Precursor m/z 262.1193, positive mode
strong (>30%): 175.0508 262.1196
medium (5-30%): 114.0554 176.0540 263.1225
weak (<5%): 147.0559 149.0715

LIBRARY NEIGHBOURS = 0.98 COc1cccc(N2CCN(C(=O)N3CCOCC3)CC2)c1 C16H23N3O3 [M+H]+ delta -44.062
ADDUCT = [M+H]+
FORMULA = C13H15N3O3
FRAGMENTS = 175.0508 C9H7N2O2+; 114.0554 C5H8NO2+
GROUPS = amide, methoxy, benzene ring, imidazole
SMILES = COC1CN(C(=O)c2ccc3c(c2)[nH]c(=O)n3C)C1
NAME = 5-(3-methoxyazetidine-1-carbonyl)-1-methyl-2,3-dihydro-1H-1,3-benzodiazol-2-one
INSTRUMENT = Bruker timsTOF Pro 2
COLLISION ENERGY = 20 eV
CCS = 160.8
